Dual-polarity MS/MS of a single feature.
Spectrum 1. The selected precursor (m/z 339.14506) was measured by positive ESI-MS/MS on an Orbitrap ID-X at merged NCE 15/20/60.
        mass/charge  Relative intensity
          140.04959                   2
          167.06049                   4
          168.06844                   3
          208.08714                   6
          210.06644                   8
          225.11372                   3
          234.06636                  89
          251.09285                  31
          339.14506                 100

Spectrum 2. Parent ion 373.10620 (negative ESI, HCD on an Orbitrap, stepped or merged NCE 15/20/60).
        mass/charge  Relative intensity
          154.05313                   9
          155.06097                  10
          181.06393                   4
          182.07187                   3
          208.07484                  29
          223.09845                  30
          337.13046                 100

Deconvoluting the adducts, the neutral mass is 338.1378 from 339.14506 as [M+H]+; 338.1368 from 373.10620 as [M+Cl]-.
- Which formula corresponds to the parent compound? C18H18N4O3
- Fragment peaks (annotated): from the [M+Cl]- precursor, 337.13046 C18H17N4O3-; 223.09845 C13H11N4-
- Structure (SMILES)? Cc1nn(-c2ccccc2)c2ncc(NC(=O)C3(O)CCOC3)cc12
